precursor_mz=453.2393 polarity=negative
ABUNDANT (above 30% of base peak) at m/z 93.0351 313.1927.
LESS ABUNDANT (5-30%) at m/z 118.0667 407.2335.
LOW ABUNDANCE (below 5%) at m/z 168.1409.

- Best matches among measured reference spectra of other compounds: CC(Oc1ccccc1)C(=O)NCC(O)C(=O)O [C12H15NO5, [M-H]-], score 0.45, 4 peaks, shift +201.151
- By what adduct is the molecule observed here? [M+HCOO]-
- Mass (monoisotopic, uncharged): 408.2413
- Identify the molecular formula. C25H32N2O3
- Composition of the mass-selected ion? C26H33N2O5-
- Assign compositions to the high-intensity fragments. 407.2335 C25H31N2O3-, 313.1927 C19H25N2O2-, 118.0667 C8H8N-, 93.0351 C6H5O-
- What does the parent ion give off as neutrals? CH2O2 (formic acid from the adduct) to 407.2335
- Report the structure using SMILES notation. c1cc(COc2ccccc2)ccc1CNC(=O)C1CCN(C(=O)C(C)(C)C)CC1
- Instrument: Bruker timsTOF Pro 2
- CE: 40 eV
- Collision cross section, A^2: 225.2
